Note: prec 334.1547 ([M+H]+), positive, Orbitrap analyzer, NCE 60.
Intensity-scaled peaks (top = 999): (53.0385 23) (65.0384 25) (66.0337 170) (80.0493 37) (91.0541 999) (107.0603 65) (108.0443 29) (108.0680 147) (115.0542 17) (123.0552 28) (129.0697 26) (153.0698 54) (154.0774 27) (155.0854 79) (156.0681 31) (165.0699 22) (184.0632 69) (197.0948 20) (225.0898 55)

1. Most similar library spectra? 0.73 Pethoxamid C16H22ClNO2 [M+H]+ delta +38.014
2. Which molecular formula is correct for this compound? C20H19N3O2
3. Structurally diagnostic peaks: 91.0541 = benzyl/tropylium
4. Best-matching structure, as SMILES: Cc1ncnc(C(=O)Nc2ccc(OCc3ccccc3)cc2)c1C
